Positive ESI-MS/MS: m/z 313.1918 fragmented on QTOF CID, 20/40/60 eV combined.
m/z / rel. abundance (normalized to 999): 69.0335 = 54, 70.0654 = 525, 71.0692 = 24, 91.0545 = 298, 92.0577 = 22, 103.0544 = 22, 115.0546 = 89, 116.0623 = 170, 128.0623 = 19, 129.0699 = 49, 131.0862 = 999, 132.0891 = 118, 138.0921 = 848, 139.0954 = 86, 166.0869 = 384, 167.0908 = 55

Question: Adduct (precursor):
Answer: [M+H]+
Question: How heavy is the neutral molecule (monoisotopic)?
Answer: 312.1838
Question: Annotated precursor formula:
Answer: C19H25N2O2+
Question: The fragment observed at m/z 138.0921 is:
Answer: C8H12NO+
Question: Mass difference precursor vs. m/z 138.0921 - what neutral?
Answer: C11H13NO
Question: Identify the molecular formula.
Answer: C19H24N2O2
Question: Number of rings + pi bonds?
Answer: 9
Question: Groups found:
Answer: amide, benzene ring, pyrrolidine
Question: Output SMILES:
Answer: C1CC1c1ccc(CNC(=O)C2CCCN2C(=O)C2CC2)cc1
